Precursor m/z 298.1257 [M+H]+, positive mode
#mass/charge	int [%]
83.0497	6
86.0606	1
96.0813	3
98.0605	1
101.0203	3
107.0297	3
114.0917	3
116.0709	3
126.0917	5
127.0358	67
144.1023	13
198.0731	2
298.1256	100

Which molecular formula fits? C15H17F2NO3
Annotation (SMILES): O=C(Cc1cc(F)ccc1F)N1CCOCC12CCOC2
Identify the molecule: 2-(2,5-difluorophenyl)-1-{2,9-dioxa-6-azaspiro[4.5]decan-6-yl}ethan-1-one
Instrument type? Bruker timsTOF Pro 2
Energy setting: stepped 20/40/60 eV
CCS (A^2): 160.9
